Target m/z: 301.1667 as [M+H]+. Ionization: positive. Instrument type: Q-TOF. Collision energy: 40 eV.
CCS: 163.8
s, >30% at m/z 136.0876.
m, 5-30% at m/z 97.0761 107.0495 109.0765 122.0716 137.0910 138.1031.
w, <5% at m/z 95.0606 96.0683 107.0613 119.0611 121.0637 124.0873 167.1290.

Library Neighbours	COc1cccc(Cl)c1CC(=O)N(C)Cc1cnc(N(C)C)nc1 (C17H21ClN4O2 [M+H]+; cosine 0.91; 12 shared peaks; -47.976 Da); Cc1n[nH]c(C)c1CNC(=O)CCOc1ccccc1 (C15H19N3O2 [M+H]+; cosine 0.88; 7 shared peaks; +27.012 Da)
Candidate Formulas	C16H20N4O2 (+2.7 ppm), C14H25N2O3P (-2.9 ppm), C16H28OS2 (+4.2 ppm), C8H25ClN8S (-5.7 ppm), C13H26F2O3S (+7.8 ppm); 25 CHNOPSFCl formulas within 10 ppm
Formula	C16H20N4O2
Precursor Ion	C16H21N4O2+
Fragments	138.1031 C7H12N3+; 136.0876 C7H10N3+; 122.0716 C6H8N3+; 119.0611 C7H7N2+; 107.0495 C7H7O+
Smiles	CN(Cc1cnc(N(C)C)nc1)C(=O)Cc1ccccc1O
